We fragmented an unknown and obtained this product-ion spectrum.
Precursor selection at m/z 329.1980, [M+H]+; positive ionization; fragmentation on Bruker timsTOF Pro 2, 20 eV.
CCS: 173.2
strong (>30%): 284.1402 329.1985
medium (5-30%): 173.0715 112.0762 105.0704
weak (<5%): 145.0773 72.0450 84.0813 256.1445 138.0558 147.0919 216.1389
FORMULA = C18H24N4O2
GROUPS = urea; benzene ring; piperidine
SMILES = C1CN(C(=O)N(C)C)CCC1c1nc(Cc2ccccc2C)no1
